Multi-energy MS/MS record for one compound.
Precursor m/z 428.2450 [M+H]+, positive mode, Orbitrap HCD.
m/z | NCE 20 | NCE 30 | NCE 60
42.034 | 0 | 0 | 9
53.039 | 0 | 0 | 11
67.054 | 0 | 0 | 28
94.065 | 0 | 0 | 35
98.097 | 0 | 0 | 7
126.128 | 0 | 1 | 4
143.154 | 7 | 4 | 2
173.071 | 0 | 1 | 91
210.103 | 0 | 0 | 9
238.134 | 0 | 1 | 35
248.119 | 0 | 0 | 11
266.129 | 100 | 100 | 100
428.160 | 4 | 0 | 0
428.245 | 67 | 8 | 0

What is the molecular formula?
C26H29N5O
Structure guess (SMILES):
O=C(C1CCCN(c2ccc(-c3ccccc3)nn2)C1)N1CCN(c2ccccc2)CC1
